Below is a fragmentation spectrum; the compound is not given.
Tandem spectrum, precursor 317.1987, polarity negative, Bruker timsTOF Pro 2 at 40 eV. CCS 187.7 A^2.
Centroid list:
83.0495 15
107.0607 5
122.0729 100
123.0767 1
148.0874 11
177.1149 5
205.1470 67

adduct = [M-H]-
neutral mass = 318.2056
fragments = 205.1470 C11H17N4-; 122.0729 C6H8N3-; 83.0495 C5H7O-
formula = C17H26N4O2
rdbe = 7
groups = amide, alcohol, aniline nitrogen, piperidine, pyrimidine
smiles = Cc1cc(N2CCC(NC(=O)C(C)(O)C3CC3)CC2)nc(C)n1
name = 2-cyclopropyl-N-[1-(2,6-dimethylpyrimidin-4-yl)piperidin-4-yl]-2-hydroxypropanamide
